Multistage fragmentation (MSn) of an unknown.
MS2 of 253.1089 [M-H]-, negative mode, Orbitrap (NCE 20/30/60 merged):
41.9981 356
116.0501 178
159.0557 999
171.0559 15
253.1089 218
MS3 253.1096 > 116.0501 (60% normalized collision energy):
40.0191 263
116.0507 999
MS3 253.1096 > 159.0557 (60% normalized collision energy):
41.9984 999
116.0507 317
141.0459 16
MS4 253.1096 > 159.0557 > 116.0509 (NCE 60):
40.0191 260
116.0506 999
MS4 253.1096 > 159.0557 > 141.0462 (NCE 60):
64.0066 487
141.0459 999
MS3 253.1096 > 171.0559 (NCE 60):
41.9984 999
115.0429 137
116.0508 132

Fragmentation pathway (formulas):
C14H13N4O- -(C6H7N3O)-> C8H6N-
C14H13N4O- -(C5H6N2)-> C9H7N2O- -(CHNO)-> C8H6N-
C14H13N4O- -(C5H6N2)-> C9H7N2O- -(H2O)-> C9H5N2-
C14H13N4O- -(C4H6N2)-> C10H7N2O-
{"formula": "C14H14N4O", "smiles": "Cc1cc(CNC(=O)c2cc3ccccc3[nH]2)n[nH]1"}
